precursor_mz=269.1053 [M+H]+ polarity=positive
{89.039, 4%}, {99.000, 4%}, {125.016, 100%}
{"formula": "C13H17ClN2O2", "fragments": "125.016 C7H6Cl+, 89.039 C7H5+", "smiles": "NC1CCN(C(=O)COCc2ccccc2Cl)C1", "instrument": "Bruker timsTOF Pro 2", "collision_energy": "40 eV", "ccs": "158.4"}
